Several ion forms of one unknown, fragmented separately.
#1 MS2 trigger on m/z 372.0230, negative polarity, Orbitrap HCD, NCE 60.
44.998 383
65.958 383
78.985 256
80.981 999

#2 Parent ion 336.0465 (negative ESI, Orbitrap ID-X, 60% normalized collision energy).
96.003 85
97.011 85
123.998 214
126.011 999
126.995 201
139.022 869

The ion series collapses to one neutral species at 337.0536 from 372.0230 as [M+Cl]-; 337.0538 from 336.0465 as [M-H]-.
{"formula": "C16H16ClNO3S", "fragments": "from the [M-H]- precursor, 139.022 C7H7OS-, 126.995 C6H4ClO-, 97.011 C5H5S-, 96.003 C5H4S-", "smiles": "c1cc(OCC(=O)NCCc2ccc(C(C)=O)s2)ccc1Cl"}
